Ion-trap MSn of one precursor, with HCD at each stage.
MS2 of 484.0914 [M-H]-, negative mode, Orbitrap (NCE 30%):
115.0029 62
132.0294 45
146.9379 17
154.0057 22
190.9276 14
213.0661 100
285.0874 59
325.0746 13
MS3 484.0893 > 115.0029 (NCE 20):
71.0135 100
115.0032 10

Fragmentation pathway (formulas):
C23H19ClN3O7- -(C19H16ClN3O3)-> C4H3O4-
Molecular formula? C23H20ClN3O7
Structure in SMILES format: O=C(O)CC(NC(=O)C(Cc1cc(=O)[nH]c2ccccc12)NC(=O)c1ccc(Cl)cc1)C(=O)O
